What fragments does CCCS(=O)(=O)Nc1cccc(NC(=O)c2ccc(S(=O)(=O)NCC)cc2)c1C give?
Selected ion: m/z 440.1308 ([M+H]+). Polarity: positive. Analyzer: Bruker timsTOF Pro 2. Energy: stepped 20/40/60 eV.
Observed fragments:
121.030 0.08
121.077 0.18 C7H9N2+
147.056 0.11 C8H7N2O+
148.077 0.27
212.039 0.57 C9H10NO3S+
223.088 0.15 C14H11N2O+
333.116 1.00
440.133 0.28 C19H26N3O5S2+
CCS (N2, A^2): 211.0
